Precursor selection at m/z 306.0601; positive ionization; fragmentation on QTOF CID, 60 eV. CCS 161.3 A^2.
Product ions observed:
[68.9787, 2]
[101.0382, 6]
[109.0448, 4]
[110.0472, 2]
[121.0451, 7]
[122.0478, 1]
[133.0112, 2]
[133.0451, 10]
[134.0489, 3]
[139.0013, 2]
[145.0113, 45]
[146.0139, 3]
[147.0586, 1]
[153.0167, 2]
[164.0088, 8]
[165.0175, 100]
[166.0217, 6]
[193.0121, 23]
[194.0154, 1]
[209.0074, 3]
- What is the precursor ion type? [M+H-CH3OH]+
- What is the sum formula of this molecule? C16H16FNO4S
- Which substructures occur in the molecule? carboxylic acid; amide; methoxy; benzene ring; pyrrolidine; thiophene; aryl fluoride
- SMILES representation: COCc1c(C(=O)N2CCCC2C(=O)O)sc2cccc(F)c12
